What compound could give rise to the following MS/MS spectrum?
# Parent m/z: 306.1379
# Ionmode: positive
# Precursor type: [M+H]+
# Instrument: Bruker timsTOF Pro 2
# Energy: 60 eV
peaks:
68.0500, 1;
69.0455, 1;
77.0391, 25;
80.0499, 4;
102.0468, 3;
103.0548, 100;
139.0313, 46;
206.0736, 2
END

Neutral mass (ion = [M+H]+): 306.1379 - 1.0073 = 305.1306 Da.
Formula: C16H20ClN3O, +3.7 ppm, RDBE 8 (one of 28 candidates at 10 ppm).
Peak-by-peak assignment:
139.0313 C8H8Cl+, loss of C8H13N3O
103.0548 C8H7+, loss of C8H14ClN3O
102.0468 C8H6+, loss of C8H15ClN3O
80.0499 C5H6N+, loss of C11H15ClN2O
77.0391 C6H5+, loss of C10H16ClN3O; phenyl
Here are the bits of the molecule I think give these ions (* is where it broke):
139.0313 *CCc1cccc(Cl)c1
103.0548 *CCc1cccc(*)c1
102.0468 *CCc1cccc(*)c1
77.0391 *c1cccc(*)c1
Verdict: COC1CC(c2ncc[nH]2)N(CCc2cccc(Cl)c2)C1 (formula C16H20ClN3O).
